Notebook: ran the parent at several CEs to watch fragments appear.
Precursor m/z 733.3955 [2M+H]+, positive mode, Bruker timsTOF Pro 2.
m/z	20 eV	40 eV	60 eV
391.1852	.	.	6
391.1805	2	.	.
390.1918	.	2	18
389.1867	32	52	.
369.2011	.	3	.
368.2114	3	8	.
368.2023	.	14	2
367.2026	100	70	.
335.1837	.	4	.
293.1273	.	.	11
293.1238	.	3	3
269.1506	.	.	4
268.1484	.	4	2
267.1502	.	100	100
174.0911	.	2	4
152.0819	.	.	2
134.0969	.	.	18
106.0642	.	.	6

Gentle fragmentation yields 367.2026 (C22H27N2O3+) as the main ion, while stronger fragmentation makes 267.1502 (C17H19N2O+) the main ion.
1. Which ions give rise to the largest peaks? 367.2026 C22H27N2O3+; 293.1273 C18H17N2O2+; 267.1502 C17H19N2O+; 134.0969 C9H12N+
2. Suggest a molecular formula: C22H26N2O3
3. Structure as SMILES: COC(C)CC(=O)Nc1ccc(CC(=O)N2CCCc3ccccc32)cc1
4. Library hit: 3-methoxy-N-{4-[2-oxo-2-(1,2,3,4-tetrahydroquinolin-1-yl)ethyl]phenyl}butanamide
